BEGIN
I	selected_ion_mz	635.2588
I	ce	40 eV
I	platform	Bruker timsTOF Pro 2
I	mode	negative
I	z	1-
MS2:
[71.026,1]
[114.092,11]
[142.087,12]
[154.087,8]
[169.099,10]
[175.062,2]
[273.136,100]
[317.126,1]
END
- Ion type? [2M-H]-
- Elemental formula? C15H18N4O4
- Assigned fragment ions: 273.136 C14H17N4O2-; 154.087 C8H12NO2-; 142.087 C7H12NO2-; 114.092 C6H12NO-
- Exam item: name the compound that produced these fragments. 3,3-dimethyl-2-({[3-(pyridin-4-yl)-1,2,4-oxadiazol-5-yl]methyl}carbamoyl)butanoic acid
- Best-matching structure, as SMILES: CC(C)(C)C(C(=O)O)C(=O)NCc1nc(-c2ccncc2)no1
